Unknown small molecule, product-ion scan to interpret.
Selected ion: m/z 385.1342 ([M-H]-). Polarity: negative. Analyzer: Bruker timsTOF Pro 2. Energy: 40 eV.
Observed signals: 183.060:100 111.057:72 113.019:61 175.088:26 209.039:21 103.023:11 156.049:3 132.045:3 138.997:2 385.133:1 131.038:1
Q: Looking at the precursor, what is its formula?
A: C19H21N4O3S-
Q: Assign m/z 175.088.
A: C10H11N2O-
Q: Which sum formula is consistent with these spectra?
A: C19H22N4O3S
Q: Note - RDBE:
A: 11
Q: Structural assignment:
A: CC(C)C(=O)Nc1nc(CC(=O)NCCN2C(=O)Cc3ccccc32)cs1
